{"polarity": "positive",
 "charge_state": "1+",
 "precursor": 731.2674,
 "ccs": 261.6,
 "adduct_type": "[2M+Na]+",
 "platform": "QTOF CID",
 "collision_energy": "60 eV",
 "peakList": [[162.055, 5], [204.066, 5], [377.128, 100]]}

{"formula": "C20H19FN2O3", "rdbe": "12", "groups": "amide; lactam; benzene ring; aryl fluoride", "smiles": "O=C(CCN1C(=O)COc2ccccc21)N1CCCc2ccc(F)cc21"}
